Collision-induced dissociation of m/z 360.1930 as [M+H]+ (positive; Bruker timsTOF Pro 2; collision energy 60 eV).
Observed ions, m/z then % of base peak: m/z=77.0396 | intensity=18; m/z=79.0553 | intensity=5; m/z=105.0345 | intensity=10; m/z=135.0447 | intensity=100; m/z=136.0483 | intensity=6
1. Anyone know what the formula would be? C19H25N3O4
2. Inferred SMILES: c1nc(C2CCN(CC(O)COCc3ccc4c(c3)OCO4)CC2)c[nH]1
